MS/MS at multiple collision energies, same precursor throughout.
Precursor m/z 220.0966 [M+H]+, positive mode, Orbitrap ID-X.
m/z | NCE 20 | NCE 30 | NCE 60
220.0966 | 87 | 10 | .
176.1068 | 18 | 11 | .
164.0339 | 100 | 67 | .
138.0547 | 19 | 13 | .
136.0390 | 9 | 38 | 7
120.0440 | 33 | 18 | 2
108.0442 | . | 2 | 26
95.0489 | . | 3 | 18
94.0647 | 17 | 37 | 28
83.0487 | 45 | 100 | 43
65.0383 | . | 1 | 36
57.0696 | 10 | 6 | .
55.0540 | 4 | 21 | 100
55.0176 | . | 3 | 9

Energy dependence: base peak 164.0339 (C8H6NO3+) at low CE -> 55.0540 (C4H7+) at high CE.
FRAGMENTS: 176.1068 C11H14NO+; 164.0339 C8H6NO3+; 138.0547 C7H8NO2+; 136.0390 C7H6NO2+; 120.0440 C7H6NO+; 108.0442 C6H6NO+; 95.0489 C6H7O+; 94.0647 C6H8N+
FORMULA: C12H13NO3
SMILES: CC1CC1C(=O)Nc1ccc(C(=O)O)cc1
